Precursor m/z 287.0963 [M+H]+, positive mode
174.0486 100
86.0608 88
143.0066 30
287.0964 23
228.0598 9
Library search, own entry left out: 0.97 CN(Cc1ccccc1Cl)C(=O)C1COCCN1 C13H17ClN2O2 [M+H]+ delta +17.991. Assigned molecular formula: C13H16ClFN2O2. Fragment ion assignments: 228.0598 C11H12ClFNO+; 174.0486 C8H10ClFN+; 143.0066 C7H5ClF+; 86.0608 C4H8NO+. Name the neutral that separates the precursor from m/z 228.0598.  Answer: C2H5NO. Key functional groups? amide; secondary amine; benzene ring; morpholine; aryl fluoride; aryl chloride. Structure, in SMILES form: N1CCOCC1C(=O)N(C)Cc1ccc(F)cc1Cl. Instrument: Bruker timsTOF Pro 2. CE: 20 eV. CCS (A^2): 163.4.
